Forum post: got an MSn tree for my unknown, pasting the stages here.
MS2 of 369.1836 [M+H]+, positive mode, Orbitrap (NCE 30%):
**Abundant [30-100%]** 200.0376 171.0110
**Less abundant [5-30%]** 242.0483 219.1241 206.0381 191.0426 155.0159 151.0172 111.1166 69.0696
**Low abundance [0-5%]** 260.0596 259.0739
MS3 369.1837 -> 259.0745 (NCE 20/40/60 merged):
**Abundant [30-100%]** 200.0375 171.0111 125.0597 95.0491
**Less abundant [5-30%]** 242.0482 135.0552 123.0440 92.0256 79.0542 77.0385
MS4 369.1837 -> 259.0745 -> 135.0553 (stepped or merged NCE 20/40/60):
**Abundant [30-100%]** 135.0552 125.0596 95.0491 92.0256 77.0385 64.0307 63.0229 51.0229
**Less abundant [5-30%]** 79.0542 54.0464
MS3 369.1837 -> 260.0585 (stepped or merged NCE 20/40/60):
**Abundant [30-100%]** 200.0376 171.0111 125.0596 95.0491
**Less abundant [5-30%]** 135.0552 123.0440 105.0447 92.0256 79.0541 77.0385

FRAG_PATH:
C18H29N2O4S+ -(C8H14)-> C10H15N2O4S+
Elemental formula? C18H28N2O4S
Top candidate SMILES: c1cc(S(=O)(=O)NCCC(=O)NC2CCCCCCC2)ccc1OC
